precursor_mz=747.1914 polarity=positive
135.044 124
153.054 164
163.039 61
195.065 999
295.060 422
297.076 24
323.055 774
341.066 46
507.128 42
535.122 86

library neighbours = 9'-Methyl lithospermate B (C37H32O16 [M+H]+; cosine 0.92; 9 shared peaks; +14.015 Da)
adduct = [M+H]+
formula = C38H34O16
fragments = 323.055 C18H11O6+, 295.060 C17H11O5+, 195.065 C10H11O4+, 153.054 C8H9O3+, 135.044 C8H7O2+
np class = Shikimates and Phenylpropanoids / Lignans / Neolignans
groups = ester, phenol, methoxy, benzene ring
smiles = C1(c2ccc(O)c(O)c2)Oc2c(O)ccc(C=CC(=O)OC(Cc3ccc(O)c(O)c3)C(=O)OC)c2C1C(=O)OC(Cc1ccc(O)c(O)c1)C(=O)OC
name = Dimethyl lithospermate B
reported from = Salvia przewalskii, Cynoglossum stylosum
instrument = Orbitrap ID-X
collision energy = 20% (normalized)
